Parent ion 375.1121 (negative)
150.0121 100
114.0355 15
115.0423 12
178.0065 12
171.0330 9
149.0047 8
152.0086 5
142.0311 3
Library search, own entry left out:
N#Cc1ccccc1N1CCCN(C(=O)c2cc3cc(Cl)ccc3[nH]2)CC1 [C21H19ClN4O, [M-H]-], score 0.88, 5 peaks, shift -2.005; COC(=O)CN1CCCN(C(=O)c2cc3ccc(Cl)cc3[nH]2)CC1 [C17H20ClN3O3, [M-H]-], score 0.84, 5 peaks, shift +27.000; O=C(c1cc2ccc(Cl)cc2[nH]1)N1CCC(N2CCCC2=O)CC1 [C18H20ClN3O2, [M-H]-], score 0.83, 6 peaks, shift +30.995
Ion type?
[M-H]-
Determine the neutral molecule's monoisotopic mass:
376.1190
Q: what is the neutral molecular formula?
C19H21ClN2O4
Annotate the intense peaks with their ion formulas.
178.0065 C9H5ClNO-, 150.0121 C8H5ClN-, 114.0355 C8H4N-
Elucidated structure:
O=C(OCC(=O)N1CCOC2CCCCC21)c1cc2cc(Cl)ccc2[nH]1
Instrument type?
Bruker timsTOF Pro 2
Collision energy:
60 eV
CCS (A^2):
188.6
